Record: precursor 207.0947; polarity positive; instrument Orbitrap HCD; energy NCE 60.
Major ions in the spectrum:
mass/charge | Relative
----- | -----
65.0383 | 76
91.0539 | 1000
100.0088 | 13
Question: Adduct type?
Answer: [M+H]+
Question: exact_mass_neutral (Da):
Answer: 206.0878
Question: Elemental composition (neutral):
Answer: C11H14N2S
Question: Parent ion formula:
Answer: C11H15N2S+
Question: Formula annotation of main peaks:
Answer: 91.0539 C7H7+
Question: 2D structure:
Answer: CSC1=NCCN1Cc1ccccc1
